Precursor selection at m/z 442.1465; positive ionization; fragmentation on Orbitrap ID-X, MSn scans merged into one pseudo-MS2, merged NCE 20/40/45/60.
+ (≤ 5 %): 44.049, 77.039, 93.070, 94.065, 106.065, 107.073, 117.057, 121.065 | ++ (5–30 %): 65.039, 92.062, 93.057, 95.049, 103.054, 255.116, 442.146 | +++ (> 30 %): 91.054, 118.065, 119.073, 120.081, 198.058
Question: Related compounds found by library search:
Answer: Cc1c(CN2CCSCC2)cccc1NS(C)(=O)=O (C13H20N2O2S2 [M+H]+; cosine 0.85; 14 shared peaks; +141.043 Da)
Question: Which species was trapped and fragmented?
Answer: [M+H]+
Question: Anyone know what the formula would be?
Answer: C19H27N3O5S2
Question: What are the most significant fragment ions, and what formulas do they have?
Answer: 198.058 C9H12NO2S+; 120.081 C8H10N+; 119.073 C8H9N+; 118.065 C8H8N+; 91.054 C7H7+
Question: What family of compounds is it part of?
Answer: Sulfanilides
Question: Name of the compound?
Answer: Dofetilide
Question: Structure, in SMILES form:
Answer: CN(CCOc1ccc(NS(C)(=O)=O)cc1)CCc1ccc(NS(C)(=O)=O)cc1
